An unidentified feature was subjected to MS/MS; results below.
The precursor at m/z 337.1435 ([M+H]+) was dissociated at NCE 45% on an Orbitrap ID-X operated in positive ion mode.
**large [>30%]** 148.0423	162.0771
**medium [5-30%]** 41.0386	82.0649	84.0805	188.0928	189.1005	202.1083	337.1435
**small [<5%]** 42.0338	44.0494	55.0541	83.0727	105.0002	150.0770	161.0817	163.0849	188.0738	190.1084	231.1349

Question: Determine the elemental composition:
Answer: C14H20N6O2S
Question: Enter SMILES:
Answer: n12ncnc1nc(C)cc2N1CC(CN(C)S(=O)(=O)C2CC2)C1
